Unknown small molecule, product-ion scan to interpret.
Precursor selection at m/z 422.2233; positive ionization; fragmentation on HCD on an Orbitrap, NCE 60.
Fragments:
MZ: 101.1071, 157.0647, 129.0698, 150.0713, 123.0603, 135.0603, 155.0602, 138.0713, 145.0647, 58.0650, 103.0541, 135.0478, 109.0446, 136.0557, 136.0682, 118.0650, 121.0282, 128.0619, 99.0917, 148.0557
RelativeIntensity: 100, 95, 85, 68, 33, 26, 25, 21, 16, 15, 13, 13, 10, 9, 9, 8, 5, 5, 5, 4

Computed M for [M+H]+: 422.2233 - 1.0073 = 421.2160
Elemental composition C25H28FN3O2 (-1.3 ppm, RDBE 13), picked from 42 formulas within 5 ppm.
Annotated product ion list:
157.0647 C11H9O+, loss of C14H20FN3O
150.0713 C9H9FN+, loss of C16H20N2O2
145.0647 C10H9O+, loss of C15H20FN3O
138.0713 C8H9FN+, loss of C17H20N2O2
135.0603 C9H8F+, loss of C16H21N3O2
129.0698 C10H9+, loss of C15H20FN3O2
123.0603 C8H8F+, loss of C17H21N3O2
101.1071 C5H13N2+, loss of C20H16FNO2
58.0650 C3H8N+, loss of C22H21FN2O2
Substructure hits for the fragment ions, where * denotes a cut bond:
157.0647 *COc1ccc2ccccc2c1
145.0647 *Oc1ccc2ccccc2c1
138.0713 *NCC(*)c1ccc(F)cc1
129.0698 *c1ccc2ccccc2c1
The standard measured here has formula C25H28FN3O2 and structure C(NC(=O)COc1ccc2ccccc2c1)C(c1ccc(F)cc1)N1CCN(C)CC1.
